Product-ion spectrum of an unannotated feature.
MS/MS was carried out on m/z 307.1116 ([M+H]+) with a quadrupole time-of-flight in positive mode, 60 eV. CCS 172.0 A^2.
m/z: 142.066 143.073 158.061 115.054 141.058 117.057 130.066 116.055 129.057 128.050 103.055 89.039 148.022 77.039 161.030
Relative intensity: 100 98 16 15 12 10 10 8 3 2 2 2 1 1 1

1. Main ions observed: 143.073 C10H9N+; 142.066 C10H8N+; 130.066 C9H8N+
2. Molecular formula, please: C15H18N2O3S
3. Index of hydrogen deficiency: 8
4. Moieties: alcohol, sulfonamide, benzene ring, pyridine
5. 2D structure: Cc1ccc2ncccc2c1S(=O)(=O)NCC(O)C1CC1
